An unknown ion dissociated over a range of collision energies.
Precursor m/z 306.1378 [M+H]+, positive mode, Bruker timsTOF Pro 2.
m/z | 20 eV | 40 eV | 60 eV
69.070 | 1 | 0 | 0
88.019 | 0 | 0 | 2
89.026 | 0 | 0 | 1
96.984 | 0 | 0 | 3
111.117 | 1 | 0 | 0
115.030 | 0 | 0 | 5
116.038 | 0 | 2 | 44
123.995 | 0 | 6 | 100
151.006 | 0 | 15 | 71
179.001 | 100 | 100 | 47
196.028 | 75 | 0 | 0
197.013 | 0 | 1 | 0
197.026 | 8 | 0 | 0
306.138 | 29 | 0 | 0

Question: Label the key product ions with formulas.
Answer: 196.028 C8H7ClN3O+; 179.001 C8H4ClN2O+; 151.006 C7H4ClN2+; 116.038 C7H4N2+
Question: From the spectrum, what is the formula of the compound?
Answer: C16H20ClN3O
Question: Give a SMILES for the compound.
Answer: CCCC1(CNC(=O)c2cc3cc(Cl)ccn3n2)CCC1
